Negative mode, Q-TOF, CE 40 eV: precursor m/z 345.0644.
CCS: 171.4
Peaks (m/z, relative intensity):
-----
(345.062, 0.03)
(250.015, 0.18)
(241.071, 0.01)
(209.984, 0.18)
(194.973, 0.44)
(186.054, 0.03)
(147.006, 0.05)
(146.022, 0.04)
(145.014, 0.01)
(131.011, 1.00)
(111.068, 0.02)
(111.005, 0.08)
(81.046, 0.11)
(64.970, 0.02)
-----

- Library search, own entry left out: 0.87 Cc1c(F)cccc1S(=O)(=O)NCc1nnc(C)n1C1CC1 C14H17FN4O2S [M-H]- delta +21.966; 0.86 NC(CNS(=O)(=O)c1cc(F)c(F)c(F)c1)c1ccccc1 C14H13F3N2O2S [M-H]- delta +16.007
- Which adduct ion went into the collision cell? [M-H]-
- Determine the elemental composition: C13H13F3N4O2S
- MS2 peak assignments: 209.984 C6H3F3NO2S-, 194.973 C6H2F3O2S-, 131.011 C6H2F3-, 111.005 C6HF2-, 81.046 C4H5N2-
- Tentative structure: Cc1nnc(CNS(=O)(=O)c2cc(F)c(F)c(F)c2)n1C1CC1
- Name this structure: N-[(4-cyclopropyl-5-methyl-4H-1,2,4-triazol-3-yl)methyl]-3,4,5-trifluorobenzene-1-sulfonamide
